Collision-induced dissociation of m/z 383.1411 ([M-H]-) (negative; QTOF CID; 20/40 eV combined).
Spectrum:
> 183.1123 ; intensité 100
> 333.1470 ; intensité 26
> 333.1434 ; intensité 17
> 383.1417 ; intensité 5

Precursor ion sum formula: C18H21F2N2O5-. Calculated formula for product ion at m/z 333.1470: C17H21N2O5-. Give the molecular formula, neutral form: C18H22F2N2O5. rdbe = 8. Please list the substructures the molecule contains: amide; lactam; benzene ring. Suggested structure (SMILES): N1(CC(=O)NCc2cc3c(cc2OC(F)F)OCO3)CCCCCCC1=O.
